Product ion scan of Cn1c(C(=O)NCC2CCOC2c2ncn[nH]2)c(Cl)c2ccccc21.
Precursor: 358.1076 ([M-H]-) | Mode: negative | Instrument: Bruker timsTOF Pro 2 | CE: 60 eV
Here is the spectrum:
m_z: [108.057, 120.056, 164.027]
ab: [44.5, 5.2, 100.0]
ion: ["C5H6N3-", "C6H6N3-", "C9H7ClN-"]
